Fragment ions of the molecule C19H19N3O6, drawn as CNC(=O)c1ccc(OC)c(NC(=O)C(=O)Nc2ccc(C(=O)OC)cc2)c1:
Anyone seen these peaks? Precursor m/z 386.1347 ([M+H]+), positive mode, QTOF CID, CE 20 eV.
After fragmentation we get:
355.0938:1000 C18H15N2O6+
354.1091:851 C18H16N3O5+
386.1355:384 C19H20N3O6+
181.0977:139 C9H13N2O2+
146.0238:130 C8H4NO2+
207.0766:116 C10H11N2O3+
176.0348:51 C9H6NO3+
124.0758:49 C7H10NO+
